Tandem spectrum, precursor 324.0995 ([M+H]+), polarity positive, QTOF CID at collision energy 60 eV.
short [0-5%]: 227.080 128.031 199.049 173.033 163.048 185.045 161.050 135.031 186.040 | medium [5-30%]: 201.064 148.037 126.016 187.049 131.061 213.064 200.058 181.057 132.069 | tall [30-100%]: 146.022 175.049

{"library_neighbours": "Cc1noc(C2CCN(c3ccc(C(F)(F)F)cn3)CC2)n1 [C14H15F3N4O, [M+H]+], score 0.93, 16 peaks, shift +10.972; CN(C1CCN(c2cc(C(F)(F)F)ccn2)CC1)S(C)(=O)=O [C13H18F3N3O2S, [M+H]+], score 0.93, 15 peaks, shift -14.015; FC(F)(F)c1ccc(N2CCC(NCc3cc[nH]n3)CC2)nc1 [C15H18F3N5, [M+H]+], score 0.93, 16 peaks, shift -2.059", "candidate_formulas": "C11H19Cl2N5O2 (+2.0 ppm), C12H16F3N3O2S (+2.1 ppm), C17H13F4NO (-3.4 ppm), C10H10FN9O3 (+9.8 ppm); 65 CHNOPSFCl formulas within 10 ppm", "formula": "C12H16F3N3O2S", "smiles": "CS(=O)(=O)NC1CCN(c2ccc(C(F)(F)F)cn2)CC1"}
